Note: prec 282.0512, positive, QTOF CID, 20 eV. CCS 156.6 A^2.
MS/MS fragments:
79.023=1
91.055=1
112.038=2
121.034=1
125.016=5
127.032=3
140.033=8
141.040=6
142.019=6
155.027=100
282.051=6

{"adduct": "[M+H]+", "neutral_mass": "281.0430", "precursor_ion": "C11H12ClF3NO2+", "fragments": "141.040 C4H6F3NO+; 140.033 C4H5F3NO+", "formula": "C11H11ClF3NO2", "rdbe": "5", "groups": "amide; benzene ring; trifluoromethyl; aryl chloride", "smiles": "Cc1cccc(Cl)c1OCC(=O)NCC(F)(F)F"}
